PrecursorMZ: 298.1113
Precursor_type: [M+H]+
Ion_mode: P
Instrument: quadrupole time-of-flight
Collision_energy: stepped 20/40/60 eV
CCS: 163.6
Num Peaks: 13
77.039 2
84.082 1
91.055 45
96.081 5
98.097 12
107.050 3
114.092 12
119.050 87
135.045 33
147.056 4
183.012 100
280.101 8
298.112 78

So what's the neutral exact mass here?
297.1035
Which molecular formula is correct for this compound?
C14H19NO4S
Q: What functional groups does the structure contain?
alcohol, sulfonamide, benzene ring, pyrrolidine
Structure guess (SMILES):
CC1CN(S(=O)(=O)c2ccc3c(c2)CCO3)CC1CO
